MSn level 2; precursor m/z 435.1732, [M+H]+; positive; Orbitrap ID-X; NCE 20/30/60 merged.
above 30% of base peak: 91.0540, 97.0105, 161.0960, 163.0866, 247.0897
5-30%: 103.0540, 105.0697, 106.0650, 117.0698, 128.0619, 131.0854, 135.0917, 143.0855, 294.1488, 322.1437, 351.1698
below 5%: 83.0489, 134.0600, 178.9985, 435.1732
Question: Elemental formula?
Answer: C25H26N2O3S
Question: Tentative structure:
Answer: O=C(Cc1ccc(NC(=O)C2(c3ccccc3)CCOCC2)cc1)NCc1cccs1
